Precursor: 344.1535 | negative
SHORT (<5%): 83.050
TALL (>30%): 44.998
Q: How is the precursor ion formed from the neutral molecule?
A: [M+HCOO]-
Q: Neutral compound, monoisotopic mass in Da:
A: 299.1555
Q: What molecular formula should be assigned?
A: C15H25NO3S
Q: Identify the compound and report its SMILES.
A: CCC(NC(=O)CC1C=CS(=O)(=O)C1)C1CCCCC1
Q: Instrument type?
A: Orbitrap ID-X
Q: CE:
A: NCE 60%
